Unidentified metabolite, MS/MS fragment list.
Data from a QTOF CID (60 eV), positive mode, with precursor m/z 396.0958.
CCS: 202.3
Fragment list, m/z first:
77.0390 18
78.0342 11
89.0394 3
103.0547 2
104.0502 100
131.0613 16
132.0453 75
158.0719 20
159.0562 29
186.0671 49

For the [M+H]+ case the neutral comes to 396.0958 - 1.0073 = 395.0885 Da.
Taking C19H17N5OS2 from the 176 candidates at 10 ppm (+2.7 ppm error, RDBE 14).
Interpretation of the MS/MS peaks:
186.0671 C10H8N3O+, loss of C9H10N2S2
158.0719 C9H8N3+, loss of C10H10N2OS2
132.0453 C8H6NO+, loss of C11H12N4S2
104.0502 C7H6N+, loss of C12H12N4OS2
77.0390 C6H5+, loss of C13H13N5OS2; phenyl
Fragment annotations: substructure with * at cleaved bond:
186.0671 *C(=O)c1ccc(-n2cncn2)cc1C
158.0719 *c1ccc(-n2cncn2)cc1C
132.0453 *NC(=O)c1ccc(*)cc1C
The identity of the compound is c1(NC(=O)c2ccc(-n3cncn3)cc2C)nc(-c2ccc(C)s2)c(C)s1, formula C19H17N5OS2.
